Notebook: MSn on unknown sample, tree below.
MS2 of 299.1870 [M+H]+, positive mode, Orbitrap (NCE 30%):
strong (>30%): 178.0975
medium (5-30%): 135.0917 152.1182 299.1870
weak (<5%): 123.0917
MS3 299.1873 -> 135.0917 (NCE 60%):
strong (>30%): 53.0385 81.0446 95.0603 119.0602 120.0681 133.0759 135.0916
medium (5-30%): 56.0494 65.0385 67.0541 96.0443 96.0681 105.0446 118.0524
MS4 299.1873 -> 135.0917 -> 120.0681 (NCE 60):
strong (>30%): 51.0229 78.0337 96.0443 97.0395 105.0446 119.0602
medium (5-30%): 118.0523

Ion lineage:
C17H23N4O+ -(C9H12N2O)-> C8H11N2+ -(CH3)-> C7H8N2+
formula: C17H22N4O
smiles: Cn1ccnc1C1CCN(C(=O)NCCc2ccccc2)C1
